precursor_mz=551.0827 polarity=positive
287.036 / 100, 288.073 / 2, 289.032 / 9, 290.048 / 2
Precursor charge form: [2M+Na]+. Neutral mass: 264.0466. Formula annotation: C13H10ClFN2O. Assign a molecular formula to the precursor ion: C26H20Cl2F2N4NaO2+. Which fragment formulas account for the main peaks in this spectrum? 287.036 C13H10ClFN2NaO+. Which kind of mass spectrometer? Bruker timsTOF Pro 2. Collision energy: 40 eV. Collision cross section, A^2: 225.1.
